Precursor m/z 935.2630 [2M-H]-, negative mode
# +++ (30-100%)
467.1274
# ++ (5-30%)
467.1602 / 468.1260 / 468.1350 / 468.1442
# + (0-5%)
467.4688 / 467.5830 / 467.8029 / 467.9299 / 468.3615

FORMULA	C24H24N2O6S
PRECURSOR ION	C48H47N4O12S2-
INSTRUMENT	Bruker timsTOF Pro 2
COLLISION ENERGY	40 eV
CCS	295.5
